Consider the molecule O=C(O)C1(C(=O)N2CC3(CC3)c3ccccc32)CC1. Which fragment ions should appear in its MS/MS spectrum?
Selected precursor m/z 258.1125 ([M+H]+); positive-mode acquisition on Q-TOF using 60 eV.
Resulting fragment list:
{77.0398, 22} = C6H5+
{89.0396, 27} = C7H5+
{91.0550, 100} = C7H7+
{106.0663, 22} = C7H8N+
{115.0550, 54} = C9H7+
{116.0499, 34} = C8H6N+
{117.0579, 93} = C8H7N+
{118.0657, 43} = C8H8N+
{127.0552, 86} = C10H7+
{128.0502, 22} = C9H6N+
{128.0621, 49} = C10H8+
{129.0579, 63} = C9H7N+
{130.0658, 100} = C9H8N+
{143.0735, 61} = C10H9N+
{144.0812, 39} = C10H10N+
{154.0659, 33} = C11H8N+
